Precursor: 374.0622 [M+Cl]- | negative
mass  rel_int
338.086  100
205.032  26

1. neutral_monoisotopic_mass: 339.0929
2. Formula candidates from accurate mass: C10H21Cl2F2N3O3 (0.0 ppm), C19H17NO3S (-0.3 ppm), C11H19ClFN5O2S (-1.2 ppm); 37 CHNOPSFCl formulas within 5 ppm
3. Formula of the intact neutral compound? C19H17NO3S
4. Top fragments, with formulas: 338.086 C19H16NO3S-; 205.032 C11H9O2S-
5. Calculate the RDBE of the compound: 12
6. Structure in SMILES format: Cc1cccc(NC(=O)CS(=O)(=O)c2ccc3ccccc3c2)c1
7. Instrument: Orbitrap ID-X
8. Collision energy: NCE 15%
